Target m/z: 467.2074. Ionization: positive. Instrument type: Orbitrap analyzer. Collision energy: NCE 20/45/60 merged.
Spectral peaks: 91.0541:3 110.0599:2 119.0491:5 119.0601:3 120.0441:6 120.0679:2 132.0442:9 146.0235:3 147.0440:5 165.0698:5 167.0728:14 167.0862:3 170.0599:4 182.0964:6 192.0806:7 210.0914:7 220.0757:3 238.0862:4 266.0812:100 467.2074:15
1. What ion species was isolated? [M+H]+
2. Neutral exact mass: 466.2005
3. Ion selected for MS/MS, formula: C28H27N4O3+
4. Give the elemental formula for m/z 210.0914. C14H12NO+
5. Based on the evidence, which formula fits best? C28H26N4O3
6. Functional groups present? amide; benzene ring; pyridine; piperidine
7. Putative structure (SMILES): O=C(Nc1cccc(C(=O)N2CCC(c3c[nH]c4ncccc34)CC2)c1)C1Cc2ccccc2O1
